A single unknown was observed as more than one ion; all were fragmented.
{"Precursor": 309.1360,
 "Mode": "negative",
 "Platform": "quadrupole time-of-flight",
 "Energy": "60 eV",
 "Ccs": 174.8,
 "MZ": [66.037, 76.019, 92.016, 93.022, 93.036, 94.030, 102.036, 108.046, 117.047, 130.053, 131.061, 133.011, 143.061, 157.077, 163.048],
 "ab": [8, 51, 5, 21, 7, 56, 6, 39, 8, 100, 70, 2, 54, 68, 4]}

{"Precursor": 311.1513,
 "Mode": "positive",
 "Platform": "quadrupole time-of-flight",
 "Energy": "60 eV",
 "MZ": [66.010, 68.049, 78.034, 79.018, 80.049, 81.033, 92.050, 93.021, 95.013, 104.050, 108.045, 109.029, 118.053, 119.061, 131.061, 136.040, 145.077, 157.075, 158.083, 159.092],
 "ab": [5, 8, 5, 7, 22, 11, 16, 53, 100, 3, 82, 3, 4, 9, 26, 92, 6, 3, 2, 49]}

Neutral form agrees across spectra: 310.1433 from 309.1360 as [M-H]-; 310.1440 from 311.1513 as [M+H]+.
1. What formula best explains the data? C17H18N4O2
2. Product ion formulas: from the [M-H]- precursor, 157.077 C10H9N2-; 143.061 C9H7N2-; 131.061 C8H7N2-; 130.053 C8H6N2-; 94.030 C5H4NO-
3. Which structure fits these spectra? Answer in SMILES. COc1ccc(C(=O)NCCCc2nc3ccccc3[nH]2)cn1
